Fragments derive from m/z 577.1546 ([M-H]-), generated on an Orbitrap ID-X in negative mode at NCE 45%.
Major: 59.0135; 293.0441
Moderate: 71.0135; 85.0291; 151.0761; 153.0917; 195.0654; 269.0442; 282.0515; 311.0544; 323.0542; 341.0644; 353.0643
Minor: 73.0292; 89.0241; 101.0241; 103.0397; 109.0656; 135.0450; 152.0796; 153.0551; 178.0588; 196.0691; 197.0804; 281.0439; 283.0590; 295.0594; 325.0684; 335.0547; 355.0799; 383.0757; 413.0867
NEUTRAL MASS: 578.1636
FRAGMENTS: 311.0544 C17H11O6-; 293.0441 C17H9O5-; 59.0135 C2H3O2-
FORMULA: C27H30O14
CLASS: Phenylpropanoids and polyketides > Flavonoids > Flavonoid glycosides
SMILES: CC1OC(OC2C(c3c(O)cc4oc(-c5ccc(O)cc5)cc(=O)c4c3O)OC(CO)C(O)C2O)C(O)C(O)C1O
NAME: isovitexin 2''-O-rhamnoside
REPORTED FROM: Tripterospermum japonicum, Tripterospermum chinense and 2 more
